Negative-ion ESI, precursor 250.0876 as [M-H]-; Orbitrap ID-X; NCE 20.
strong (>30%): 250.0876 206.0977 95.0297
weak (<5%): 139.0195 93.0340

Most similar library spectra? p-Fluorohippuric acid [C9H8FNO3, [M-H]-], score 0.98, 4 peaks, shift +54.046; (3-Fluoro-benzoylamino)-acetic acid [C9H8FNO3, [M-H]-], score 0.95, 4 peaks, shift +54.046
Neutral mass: 251.0958
Elemental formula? C13H14FNO3
Key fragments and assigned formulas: 206.0977 C12H13FNO-, 95.0297 C6H4F-
Translate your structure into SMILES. C1CCN(C(=O)c2ccccc2F)CC1C(=O)O
